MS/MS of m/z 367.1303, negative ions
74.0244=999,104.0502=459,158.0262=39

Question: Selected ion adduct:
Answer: [M-H]-
Question: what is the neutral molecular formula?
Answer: C20H20N2O5
Question: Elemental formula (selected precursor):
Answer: C20H19N2O5-
Question: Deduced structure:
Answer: O=C(O)CNC(=O)Cc1ccc(NC(=O)C2OCCc3ccccc32)cc1
Question: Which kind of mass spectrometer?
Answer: Bruker timsTOF Pro 2
Question: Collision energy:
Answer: 60 eV
Question: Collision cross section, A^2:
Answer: 184.3
